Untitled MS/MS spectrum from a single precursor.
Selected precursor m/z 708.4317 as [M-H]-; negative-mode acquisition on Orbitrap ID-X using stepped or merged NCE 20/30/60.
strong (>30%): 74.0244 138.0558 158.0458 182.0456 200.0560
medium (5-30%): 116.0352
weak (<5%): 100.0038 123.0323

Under [M-H]-, neutral M equals 708.4317 + 1.0073 = 709.4390 Da.
The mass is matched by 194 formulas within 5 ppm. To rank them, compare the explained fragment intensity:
C37H58F3N5O5 0.0 ppm, 100%
C32H64N5O10P -0.1 ppm, 100%
C33H64ClN5O9 -0.4 ppm, 100%
C31H60FN7O10 +0.6 ppm, 100%
C38H63NO11 -1.6 ppm, 100%
Fragment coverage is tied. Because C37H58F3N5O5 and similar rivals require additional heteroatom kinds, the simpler C38H63NO11 is chosen (-1.6 ppm; RDBE 8).
Main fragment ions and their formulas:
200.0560 C8H10NO5-, loss of C30H52O6
182.0456 C8H8NO4-, loss of C30H54O7
158.0458 C6H8NO4-, loss of C32H54O7
138.0558 C7H8NO2-, loss of C31H54O9
74.0244 C2H4NO2-, loss of C36H58O9; glycinate
Fragment-to-structure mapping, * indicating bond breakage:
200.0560 *C(=O)CC(C)(O)CC(=O)NCC(=O)O
158.0458 *C(C)(O)CC(=O)NCC(=O)O
74.0244 *NCC(=O)O
The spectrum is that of Fasciculic acid C, C38H63NO11, SMILES C(CO)(CCC(O)C(C)(C)O)C1CCC2(C)C3=C(CC(O)C12C)C1(C)CC(O)C(OC(=O)CC(C)(O)CC(=O)NCC(=O)O)C(C)(C)C1CC3.
Natural-product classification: Terpenoids / Triterpenoids
Which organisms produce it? Hypholoma fasciculare
